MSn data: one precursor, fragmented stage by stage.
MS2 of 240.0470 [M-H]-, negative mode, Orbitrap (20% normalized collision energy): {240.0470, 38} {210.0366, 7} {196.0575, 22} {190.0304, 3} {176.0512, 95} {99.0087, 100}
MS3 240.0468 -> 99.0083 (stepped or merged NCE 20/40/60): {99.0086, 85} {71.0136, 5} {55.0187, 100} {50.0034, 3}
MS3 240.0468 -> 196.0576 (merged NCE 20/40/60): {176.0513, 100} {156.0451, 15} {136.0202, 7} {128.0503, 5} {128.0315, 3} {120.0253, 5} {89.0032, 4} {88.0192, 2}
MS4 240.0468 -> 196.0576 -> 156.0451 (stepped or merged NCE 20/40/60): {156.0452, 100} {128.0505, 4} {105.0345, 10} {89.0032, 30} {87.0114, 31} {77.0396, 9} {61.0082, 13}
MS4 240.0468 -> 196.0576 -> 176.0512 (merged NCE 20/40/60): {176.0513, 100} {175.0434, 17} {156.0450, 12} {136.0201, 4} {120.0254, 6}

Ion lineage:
C11H8F2NO3- -(C7H5F2N)-> C4H3O3-
C11H8F2NO3- -(CO2)-> C10H8F2NO- -(F2H2)-> C10H6NO-
C11H8F2NO3- -(CO2)-> C10H8F2NO- -(FH)-> C10H7FNO-
1. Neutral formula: C11H9F2NO3
2. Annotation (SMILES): Fc1cc(F)ccc1N1CC(C(=O)O)CC1=O
3. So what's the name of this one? 1-(2,4-difluorophenyl)-5-oxopyrrolidine-3-carboxylic acid
